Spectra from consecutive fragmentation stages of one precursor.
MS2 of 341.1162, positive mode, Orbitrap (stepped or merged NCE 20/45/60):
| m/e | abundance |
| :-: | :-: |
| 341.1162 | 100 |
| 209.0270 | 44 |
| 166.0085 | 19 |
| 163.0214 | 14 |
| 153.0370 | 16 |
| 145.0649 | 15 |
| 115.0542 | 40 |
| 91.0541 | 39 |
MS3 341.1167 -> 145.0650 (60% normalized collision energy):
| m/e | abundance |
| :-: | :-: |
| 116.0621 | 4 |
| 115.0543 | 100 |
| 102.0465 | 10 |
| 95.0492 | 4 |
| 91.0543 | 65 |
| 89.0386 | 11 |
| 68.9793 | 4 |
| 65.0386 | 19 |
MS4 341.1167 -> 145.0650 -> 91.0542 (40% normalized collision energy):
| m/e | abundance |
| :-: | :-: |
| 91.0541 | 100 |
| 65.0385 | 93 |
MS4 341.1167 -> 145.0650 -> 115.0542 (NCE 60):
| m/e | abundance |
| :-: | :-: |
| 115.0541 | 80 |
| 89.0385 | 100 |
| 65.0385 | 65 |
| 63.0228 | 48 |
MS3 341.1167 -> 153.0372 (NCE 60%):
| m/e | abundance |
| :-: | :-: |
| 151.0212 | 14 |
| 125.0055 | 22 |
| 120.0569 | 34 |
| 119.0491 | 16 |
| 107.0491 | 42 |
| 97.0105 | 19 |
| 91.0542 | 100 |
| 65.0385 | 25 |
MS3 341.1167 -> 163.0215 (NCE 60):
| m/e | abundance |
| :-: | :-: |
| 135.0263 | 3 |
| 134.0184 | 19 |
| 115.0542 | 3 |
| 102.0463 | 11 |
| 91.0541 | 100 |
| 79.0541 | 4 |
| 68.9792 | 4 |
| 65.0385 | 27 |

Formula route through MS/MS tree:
C15H21N2O5S+ -(C5H12N2O4S)-> C10H9O+ -(C3H2O)-> C7H7+
C15H21N2O5S+ -(C5H12N2O4S)-> C10H9O+ -(CH2O)-> C9H7+
C15H21N2O5S+ -(C7H12N2O4)-> C8H9OS+
C15H21N2O5S+ -(C6H14N2O4)-> C9H7OS+
- Ionized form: [M+H]+
- Determine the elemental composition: C15H20N2O5S
- 2D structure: c1cc(C(C)C)c(S(=O)(=O)N2CCNC(=O)CC2)cc1C(=O)O
